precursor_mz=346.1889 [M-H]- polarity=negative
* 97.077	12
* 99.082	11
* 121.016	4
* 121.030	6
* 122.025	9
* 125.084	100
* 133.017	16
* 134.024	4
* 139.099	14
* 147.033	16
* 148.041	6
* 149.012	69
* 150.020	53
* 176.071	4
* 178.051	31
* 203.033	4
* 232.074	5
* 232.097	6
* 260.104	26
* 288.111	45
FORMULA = C17H25N5O3
GROUPS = amide, benzene ring
SMILES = CCOc1ccc(NC(=O)Cn2nnnc2C(C)(C)C)cc1OCC
INSTRUMENT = Bruker timsTOF Pro 2
COLLISION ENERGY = 40 eV
CCS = 197.1
